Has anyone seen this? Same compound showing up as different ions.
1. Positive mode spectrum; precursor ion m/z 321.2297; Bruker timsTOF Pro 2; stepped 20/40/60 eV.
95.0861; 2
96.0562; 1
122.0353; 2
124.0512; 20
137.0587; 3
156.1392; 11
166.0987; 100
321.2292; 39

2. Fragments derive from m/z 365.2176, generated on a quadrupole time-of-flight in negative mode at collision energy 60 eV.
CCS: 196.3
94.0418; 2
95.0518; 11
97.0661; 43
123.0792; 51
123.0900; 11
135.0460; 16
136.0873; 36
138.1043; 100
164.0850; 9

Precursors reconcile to 320.2224 from 321.2297 as [M+H]+; 320.2194 from 365.2176 as [M+HCOO]-.
Empirical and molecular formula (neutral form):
C17H28N4O2
Exercise: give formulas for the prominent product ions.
from the [M+H]+ precursor, 166.0987 C8H12N3O+, 156.1392 C9H18NO+, 137.0587 C8H9O2+, 124.0512 C5H6N3O+
Top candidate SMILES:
CCCc1cc(NC(=O)N2CCOC3(CCCCC3)C2)n(C)n1
